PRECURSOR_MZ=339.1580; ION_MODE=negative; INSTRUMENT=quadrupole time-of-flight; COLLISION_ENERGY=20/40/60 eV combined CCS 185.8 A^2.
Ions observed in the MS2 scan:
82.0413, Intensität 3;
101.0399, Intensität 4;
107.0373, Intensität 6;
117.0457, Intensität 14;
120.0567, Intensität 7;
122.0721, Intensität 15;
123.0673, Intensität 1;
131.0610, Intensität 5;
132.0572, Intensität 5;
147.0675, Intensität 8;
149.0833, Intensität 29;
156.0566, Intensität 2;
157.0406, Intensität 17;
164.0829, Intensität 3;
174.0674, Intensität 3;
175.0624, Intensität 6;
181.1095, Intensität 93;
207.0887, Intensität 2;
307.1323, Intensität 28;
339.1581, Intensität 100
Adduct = [M-H]-
Neutral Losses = CH4O (methanol) to 307.1323
Formula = C17H20N6O2
Smiles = COC1CC(c2nc(C)n[nH]2)N(C(=O)Cn2cc3ccccc3n2)C1
